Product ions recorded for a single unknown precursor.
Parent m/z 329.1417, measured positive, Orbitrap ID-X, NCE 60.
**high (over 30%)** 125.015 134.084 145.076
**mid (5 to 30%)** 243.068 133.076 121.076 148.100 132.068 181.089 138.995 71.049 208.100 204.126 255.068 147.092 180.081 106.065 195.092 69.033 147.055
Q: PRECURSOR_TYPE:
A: [M+H]+
Q: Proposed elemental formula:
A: C19H21ClN2O
Q: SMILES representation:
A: CC1CCN(c2cc(N)cc(C(=O)c3ccc(Cl)cc3)c2)CC1
